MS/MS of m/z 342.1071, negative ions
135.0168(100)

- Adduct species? [M-H]-
- Formula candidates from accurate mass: C15H16F3N3O3 (0.0 ppm), C19H19FNO2P (+1.8 ppm), C8H13F4N9O2 (+4.5 ppm); 39 CHNOPSFCl formulas within 5 ppm
- Formula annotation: C15H16F3N3O3
- Substructure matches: amide, methoxy, benzene ring, pyrazole, trifluoromethyl
- SMILES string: COc1cc(OC)cc(C(=O)NCCn2ccc(C(F)(F)F)n2)c1
- Instrument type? Orbitrap ID-X
- CE: NCE 30%
